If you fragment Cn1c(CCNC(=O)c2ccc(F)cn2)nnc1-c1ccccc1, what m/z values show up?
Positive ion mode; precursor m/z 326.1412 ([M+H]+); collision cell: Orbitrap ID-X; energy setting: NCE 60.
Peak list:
56.0496 2 C3H6N+
68.0495 20
104.0496 5
114.0351 3
118.0652 13
186.1027 100 C11H12N3+
